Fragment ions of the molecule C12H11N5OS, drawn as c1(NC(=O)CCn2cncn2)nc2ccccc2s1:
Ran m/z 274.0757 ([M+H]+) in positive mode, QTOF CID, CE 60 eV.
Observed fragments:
177.0093 -> 0.038
163.0328 -> 0.144 <C8H7N2S+>
151.0332 -> 1.000 <C7H7N2S+>
150.0007 -> 0.126
136.0253 -> 0.041
136.0208 -> 0.255 <C7H6NS+>
135.0153 -> 0.062 <C7H5NS+>
124.0233 -> 0.204
124.0187 -> 0.029
109.0118 -> 0.416
108.0046 -> 0.021
106.0289 -> 0.050
105.0665 -> 0.023
92.0499 -> 0.102
80.0554 -> 0.034
70.0400 -> 0.056 <C2H4N3+>
